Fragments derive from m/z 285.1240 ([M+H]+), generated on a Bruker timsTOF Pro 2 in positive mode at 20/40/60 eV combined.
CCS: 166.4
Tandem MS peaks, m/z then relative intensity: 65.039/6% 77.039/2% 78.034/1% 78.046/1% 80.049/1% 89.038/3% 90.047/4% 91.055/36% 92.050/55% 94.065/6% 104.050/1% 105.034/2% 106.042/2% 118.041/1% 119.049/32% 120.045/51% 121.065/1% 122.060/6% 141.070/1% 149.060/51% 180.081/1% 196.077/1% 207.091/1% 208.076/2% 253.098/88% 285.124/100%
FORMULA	C16H16N2O3
SMILES	COC(=O)c1cccc(CNC(=O)c2cccnc2C)c1
